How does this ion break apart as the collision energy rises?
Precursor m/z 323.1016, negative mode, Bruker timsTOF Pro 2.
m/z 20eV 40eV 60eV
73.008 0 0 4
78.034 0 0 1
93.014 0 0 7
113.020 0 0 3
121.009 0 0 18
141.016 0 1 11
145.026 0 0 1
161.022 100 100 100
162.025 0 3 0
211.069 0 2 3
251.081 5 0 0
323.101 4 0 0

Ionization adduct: [M-H]-. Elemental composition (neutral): C16H15F3N2O2. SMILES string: CC(Oc1ccccc1C(F)(F)F)C(=O)NCc1cccnc1.
